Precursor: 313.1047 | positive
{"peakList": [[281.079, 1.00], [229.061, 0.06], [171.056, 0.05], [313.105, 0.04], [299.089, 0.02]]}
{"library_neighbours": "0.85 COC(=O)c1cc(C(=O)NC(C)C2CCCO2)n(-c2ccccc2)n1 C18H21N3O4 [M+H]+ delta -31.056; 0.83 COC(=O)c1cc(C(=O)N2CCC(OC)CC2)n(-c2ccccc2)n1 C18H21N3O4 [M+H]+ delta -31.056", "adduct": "[M+H]+", "neutral_mass": "312.0971", "candidate_formulas": "C14H12N6O3 (+1.1 ppm), C13H16F4O4 (-3.4 ppm), C9H21ClN6S2 (+5.3 ppm), C11H18F2N2O4S (+6.1 ppm); 55 CHNOPSFCl formulas within 10 ppm", "formula": "C14H12N6O3", "fragments": "281.079 C13H9N6O2+, 229.061 C12H9N2O3+, 171.056 C10H7N2O+", "neutral_losses": "CH4O (methanol) to 281.079", "smiles": "COC(=O)c1cc(C(=O)Nc2nnc[nH]2)n(-c2ccccc2)n1", "instrument": "Bruker timsTOF Pro 2", "collision_energy": "20 eV", "ccs": "177.0"}
